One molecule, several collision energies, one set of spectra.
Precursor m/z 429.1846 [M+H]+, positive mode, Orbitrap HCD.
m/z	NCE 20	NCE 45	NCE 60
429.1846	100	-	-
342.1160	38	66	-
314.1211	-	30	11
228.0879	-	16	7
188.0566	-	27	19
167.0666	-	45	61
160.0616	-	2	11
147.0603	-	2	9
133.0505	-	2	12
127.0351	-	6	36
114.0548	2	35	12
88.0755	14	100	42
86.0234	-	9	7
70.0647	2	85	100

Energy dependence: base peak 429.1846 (C21H23F2N6O2+) at low CE -> 70.0647 (C4H8N+) at high CE.
Question: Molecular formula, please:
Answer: C21H22F2N6O2
Question: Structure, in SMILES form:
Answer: O=C(Nc1cnn2ccc(N3CCCC3c3cc(F)ccc3F)nc12)N1CCC(O)C1
Question: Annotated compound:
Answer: Larotrectinib
